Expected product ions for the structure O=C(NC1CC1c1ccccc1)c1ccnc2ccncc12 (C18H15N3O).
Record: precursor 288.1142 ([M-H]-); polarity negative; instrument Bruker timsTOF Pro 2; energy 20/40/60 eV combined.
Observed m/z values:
129.0455 999 C8H5N2-
288.1145 193 C18H14N3O-
158.0610 150 C10H8NO-
219.0935 53
184.0516 41 C10H6N3O-
243.0946 33
